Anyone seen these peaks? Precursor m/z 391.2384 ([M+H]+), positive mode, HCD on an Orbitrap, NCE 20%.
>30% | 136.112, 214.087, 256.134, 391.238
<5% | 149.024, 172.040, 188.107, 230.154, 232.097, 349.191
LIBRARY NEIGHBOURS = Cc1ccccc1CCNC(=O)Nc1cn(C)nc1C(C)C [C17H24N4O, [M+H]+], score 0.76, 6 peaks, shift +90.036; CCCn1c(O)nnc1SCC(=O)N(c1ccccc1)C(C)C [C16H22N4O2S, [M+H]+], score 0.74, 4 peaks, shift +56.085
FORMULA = C25H30N2O2
FRAGMENTS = 349.191 C22H25N2O2+, 256.134 C16H18NO2+, 214.087 C13H12NO2+, 136.112 C9H14N+
NEUTRAL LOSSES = C3H6 (propene) to 349.191
CLASS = Hydroxycinnamic acids and derivatives
SMILES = N#CC(=Cc1cc(C(C)C)c(O)c(C(C)C)c1)C(=O)NCCCc1ccccc1
